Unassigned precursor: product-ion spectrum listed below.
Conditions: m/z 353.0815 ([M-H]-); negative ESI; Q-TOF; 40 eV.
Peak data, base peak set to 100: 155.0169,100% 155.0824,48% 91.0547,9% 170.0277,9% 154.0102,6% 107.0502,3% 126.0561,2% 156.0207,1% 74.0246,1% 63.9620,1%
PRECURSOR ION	C15H17N2O6S-
FORMULA	C15H18N2O6S
GROUPS	carboxylic acid; lactam; sulfonamide; benzene ring; piperidine; morpholine
SMILES	Cc1cc(S(=O)(=O)N2CCC3OCC(=O)NC3C2)ccc1C(=O)O
